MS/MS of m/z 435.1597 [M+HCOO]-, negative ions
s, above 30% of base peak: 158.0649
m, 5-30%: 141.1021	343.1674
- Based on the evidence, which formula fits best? C20H26N2O4S
- Report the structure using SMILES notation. c1c(C2CC2C(=O)N2CSCC2C(=O)NC(C)(C)C)ccc2c1OCCO2
- MS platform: Bruker timsTOF Pro 2
- Collision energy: 40 eV
- CCS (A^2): 203.9
